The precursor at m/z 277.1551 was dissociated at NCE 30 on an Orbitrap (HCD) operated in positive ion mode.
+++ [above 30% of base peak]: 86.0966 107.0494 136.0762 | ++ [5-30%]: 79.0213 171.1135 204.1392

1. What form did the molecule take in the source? [M+H]+
2. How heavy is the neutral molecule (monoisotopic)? 276.1474
3. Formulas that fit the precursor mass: C15H20N2O3 (+1.6 ppm), C13H22F2N2S (+2.3 ppm), C12H21FN2O4 (-2.6 ppm), C13H25O4P (-4.4 ppm), C10H21ClN6O (+4.7 ppm); 6 CHNOPSFCl formulas within 5 ppm
4. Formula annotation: C15H20N2O3
5. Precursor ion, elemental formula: C15H21N2O3+
6. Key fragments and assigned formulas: 136.0762 C8H10NO+; 107.0494 C7H7O+; 86.0966 C5H12N+
7. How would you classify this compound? Organic acids and derivatives > Carboxylic acids and derivatives
8. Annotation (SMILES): CC(C)CC1NC(=O)C(Cc2ccc(O)cc2)NC1=O
9. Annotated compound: cyclo(L-Tyr-L-Leu)
